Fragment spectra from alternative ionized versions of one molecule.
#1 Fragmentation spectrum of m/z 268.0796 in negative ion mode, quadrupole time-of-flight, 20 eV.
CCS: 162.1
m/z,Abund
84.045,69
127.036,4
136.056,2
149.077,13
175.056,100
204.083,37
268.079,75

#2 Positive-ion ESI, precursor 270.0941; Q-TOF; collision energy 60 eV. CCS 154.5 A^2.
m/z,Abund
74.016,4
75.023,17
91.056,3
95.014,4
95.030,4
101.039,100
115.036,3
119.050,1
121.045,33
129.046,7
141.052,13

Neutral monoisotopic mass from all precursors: 269.0869 from 268.0796 as [M-H]-, 269.0868 from 270.0941 as [M+H]+.
formula	C13H13F2NO3
fragments	from the [M-H]- precursor, 204.083 C12H11FNO-, 127.036 C7H5F2-, 84.045 C4H6NO-
smiles	c1(F)cccc(F)c1CCNC(=O)C1(C(=O)O)CC1
